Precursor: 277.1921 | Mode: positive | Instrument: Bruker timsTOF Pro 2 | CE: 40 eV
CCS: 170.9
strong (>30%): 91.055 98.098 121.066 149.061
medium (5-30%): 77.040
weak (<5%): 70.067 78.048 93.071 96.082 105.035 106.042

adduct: [M+H]+
formula: C16H24N2O2
name: 3-methoxy-N,4-dimethyl-N-(1-methylpiperidin-4-yl)benzamide
smiles: COc1cc(C(=O)N(C)C2CCN(C)CC2)ccc1C
